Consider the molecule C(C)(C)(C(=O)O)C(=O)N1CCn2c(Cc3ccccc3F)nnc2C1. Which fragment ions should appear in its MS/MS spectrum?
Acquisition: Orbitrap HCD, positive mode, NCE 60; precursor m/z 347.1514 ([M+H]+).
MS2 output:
* 109.0449|100
* 208.0885|89
* 233.1202|84
* 69.0334|63
* 232.1250|59
* 112.0757|55
* 56.0495|53
* 44.0495|53
* 136.0558|49
* 190.0778|43
* 192.0935|29
* 154.0976|23
* 178.0779|23
* 41.0386|20
* 114.0662|19
* 82.0651|18
